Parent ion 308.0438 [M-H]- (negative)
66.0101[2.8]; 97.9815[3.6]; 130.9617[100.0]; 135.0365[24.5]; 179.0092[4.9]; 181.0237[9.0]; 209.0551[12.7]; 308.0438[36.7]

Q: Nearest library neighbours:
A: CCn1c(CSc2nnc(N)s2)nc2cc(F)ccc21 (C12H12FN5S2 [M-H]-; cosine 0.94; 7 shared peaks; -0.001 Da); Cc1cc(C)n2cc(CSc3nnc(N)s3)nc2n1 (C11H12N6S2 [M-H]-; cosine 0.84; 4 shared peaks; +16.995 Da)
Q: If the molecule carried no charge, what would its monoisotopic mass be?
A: 309.0518
Q: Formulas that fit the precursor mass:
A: C12H12FN5S2 (-2.4 ppm), C8H14F3NO6S (+5.4 ppm), C16H14Cl2FN (+7.6 ppm); 66 CHNOPSFCl formulas within 10 ppm
Q: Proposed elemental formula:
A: C12H12FN5S2
Q: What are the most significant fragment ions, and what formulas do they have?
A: 209.0551 C10H10FN2S-; 181.0237 C8H6FN2S-; 179.0092 C8H4FN2S-; 135.0365 C7H4FN2-; 130.9617 C2HN3S2-
Q: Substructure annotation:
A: thioether, benzene ring, imidazole, aryl fluoride
Q: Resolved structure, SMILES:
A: CCn1c(CSc2nnc(N)s2)nc2c(F)cccc21
Q: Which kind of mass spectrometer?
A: Bruker timsTOF Pro 2
Q: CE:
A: stepped 20/40/60 eV
Q: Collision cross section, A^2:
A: 165.2
